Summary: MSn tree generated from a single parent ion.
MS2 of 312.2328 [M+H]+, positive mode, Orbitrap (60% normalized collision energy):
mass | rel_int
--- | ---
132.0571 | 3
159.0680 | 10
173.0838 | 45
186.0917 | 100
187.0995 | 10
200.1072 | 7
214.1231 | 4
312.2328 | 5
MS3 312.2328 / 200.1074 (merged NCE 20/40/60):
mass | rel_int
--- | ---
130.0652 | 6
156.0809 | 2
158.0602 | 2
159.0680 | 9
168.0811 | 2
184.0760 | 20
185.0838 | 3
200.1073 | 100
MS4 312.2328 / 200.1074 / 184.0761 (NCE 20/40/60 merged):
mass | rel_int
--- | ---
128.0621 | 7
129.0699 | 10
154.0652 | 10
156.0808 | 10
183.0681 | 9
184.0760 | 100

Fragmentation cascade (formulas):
C21H30NO+, minus C8H16 gives C13H14NO+, minus CH4 gives C12H10NO+
Formula: C21H29NO
Name: (Z)-1-Methyl-2-(undec-6-enyl)quinolin-4(1H)-one
Smiles: CCCCC=CCCCCCc1cc(=O)c2ccccc2n1C
